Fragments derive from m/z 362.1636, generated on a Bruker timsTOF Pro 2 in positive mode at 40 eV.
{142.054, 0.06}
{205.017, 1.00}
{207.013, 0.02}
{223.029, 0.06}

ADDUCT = [M+H]+
CANDIDATE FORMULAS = C16H25ClFN3O3 (-1.5 ppm), C19H24ClN3O2 (+1.7 ppm), C18H29Cl2NO2 (-3.4 ppm); 67 CHNOPSFCl formulas within 10 ppm
FORMULA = C19H24ClN3O2
FRAGMENTS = 205.017 C10H6ClN2O+
SMILES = CN(C(=O)c1ccn(-c2ccc(Cl)cc2)n1)C1CC(OC(C)(C)C)C1
